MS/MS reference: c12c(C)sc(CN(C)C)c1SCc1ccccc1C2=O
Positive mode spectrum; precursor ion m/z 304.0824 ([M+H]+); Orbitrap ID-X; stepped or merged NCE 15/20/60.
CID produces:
259.025 : 100% = C14H11OS2+, 226.045 : 28% = C14H10OS+, 197.042 : 17% = C13H9S+, 198.050 : 13% = C13H10S+, 193.065 : 9%, 230.022 : 5% = C13H10S2+, 165.070 : 4%, 181.065 : 4%
